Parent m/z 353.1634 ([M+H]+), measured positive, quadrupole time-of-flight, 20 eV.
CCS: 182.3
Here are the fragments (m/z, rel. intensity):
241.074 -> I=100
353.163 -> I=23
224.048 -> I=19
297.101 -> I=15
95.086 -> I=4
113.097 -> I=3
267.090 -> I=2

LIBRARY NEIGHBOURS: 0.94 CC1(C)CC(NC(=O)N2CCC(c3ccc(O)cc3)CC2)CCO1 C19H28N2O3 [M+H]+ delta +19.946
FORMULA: C18H25ClN2O3
SMILES: c1(Cl)ccc(C2C(O)CCN2C(=O)NC2CCOC(C)(C)C2)cc1
NAME: rac-(2R,3R)-2-(4-chlorophenyl)-N-(2,2-dimethyloxan-4-yl)-3-hydroxypyrrolidine-1-carboxamide
